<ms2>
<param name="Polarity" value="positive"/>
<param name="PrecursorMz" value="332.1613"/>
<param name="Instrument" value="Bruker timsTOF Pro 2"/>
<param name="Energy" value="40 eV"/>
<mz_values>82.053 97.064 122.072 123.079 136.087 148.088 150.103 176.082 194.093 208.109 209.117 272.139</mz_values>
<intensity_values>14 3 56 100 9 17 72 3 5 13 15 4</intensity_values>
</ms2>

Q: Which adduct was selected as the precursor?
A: [M+H]+
Q: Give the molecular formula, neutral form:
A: C17H21N3O4
Q: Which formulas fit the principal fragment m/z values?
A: 150.103 C8H12N3+, 148.088 C8H10N3+, 122.072 C6H8N3+
Q: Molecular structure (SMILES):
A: COC(=O)C1CCc2nnc(COc3ccc(OC)cc3)n2CC1
